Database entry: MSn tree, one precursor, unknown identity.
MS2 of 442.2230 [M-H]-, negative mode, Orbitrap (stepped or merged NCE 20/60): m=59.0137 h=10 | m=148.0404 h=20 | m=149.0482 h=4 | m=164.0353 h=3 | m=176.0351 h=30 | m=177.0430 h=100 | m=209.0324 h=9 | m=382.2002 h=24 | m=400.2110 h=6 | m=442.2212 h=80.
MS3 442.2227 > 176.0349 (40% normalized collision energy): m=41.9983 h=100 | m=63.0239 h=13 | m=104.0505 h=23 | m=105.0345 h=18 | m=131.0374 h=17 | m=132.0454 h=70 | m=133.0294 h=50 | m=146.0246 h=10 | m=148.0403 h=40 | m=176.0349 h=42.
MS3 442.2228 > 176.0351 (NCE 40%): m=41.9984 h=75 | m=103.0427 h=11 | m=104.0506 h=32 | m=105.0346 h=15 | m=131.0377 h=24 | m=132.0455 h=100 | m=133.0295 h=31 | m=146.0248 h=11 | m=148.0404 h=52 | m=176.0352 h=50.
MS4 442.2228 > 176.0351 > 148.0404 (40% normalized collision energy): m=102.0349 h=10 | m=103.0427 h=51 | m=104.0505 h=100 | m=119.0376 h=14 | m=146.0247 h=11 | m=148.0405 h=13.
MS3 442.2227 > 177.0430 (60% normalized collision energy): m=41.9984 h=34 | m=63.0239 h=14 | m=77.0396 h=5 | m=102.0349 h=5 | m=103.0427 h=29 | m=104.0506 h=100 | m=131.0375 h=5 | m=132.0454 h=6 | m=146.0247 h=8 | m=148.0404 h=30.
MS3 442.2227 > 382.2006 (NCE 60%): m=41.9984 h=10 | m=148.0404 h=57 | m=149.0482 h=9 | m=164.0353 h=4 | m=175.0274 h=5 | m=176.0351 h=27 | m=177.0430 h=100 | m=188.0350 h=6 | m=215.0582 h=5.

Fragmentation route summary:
C25H32NO6- -(C16H26O3)-> C9H6NO3- -(CO)-> C8H6NO2-
C25H32NO6- -(C16H25O3)-> C9H7NO3-
C25H32NO6- -(C2H4O2)-> C23H28NO4-
FORMULA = C25H33NO6
CLASS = Organoheterocyclic compounds > Isoindoles and derivatives > Isoindoles
SMILES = CC(=O)OC1CC2(C)C(CCC(C)C23Cc2c(O)cc4c(c2O3)CNC4=O)C(C)(C)C1O
NAME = Stachyin A
